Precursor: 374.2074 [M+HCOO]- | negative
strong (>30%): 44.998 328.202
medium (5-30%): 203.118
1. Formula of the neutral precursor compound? C19H27N3O2
2. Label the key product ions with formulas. 328.202 C19H26N3O2-
3. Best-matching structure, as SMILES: O=C(Nc1cccc(C(=O)N2CCCCC2)c1)NC1CCCCC1
4. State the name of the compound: N-cyclohexyl-N'-[3-(1-piperidinylcarbonyl)phenyl]urea
5. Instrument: Orbitrap ID-X
6. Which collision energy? 20% (normalized)
